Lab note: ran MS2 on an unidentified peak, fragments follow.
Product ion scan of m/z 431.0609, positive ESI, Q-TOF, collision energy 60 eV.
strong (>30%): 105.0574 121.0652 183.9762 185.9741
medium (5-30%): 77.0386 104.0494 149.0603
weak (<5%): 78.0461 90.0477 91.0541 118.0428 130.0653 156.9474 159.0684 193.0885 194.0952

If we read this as [M+H]+, the neutral should be 431.0609 - 1.0073 = 430.0536 Da.
Elemental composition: C20H19BrN2O4, +1.9 ppm, RDBE 12.
Sub-formulas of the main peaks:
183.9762 C7H7BrN+, loss of C13H13NO4
149.0603 C9H9O2+, loss of C11H11BrN2O2
121.0652 C8H9O+, loss of C12H11BrN2O3
105.0574 C7H7N+, loss of C13H13BrNO4
104.0494 C7H6N+, loss of C13H14BrNO4
All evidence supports C20H19BrN2O4 with the connectivity C1(=O)CC(C(=O)NCc2ccc(C(=O)OC)cc2)CN1c1ccc(Br)cc1.
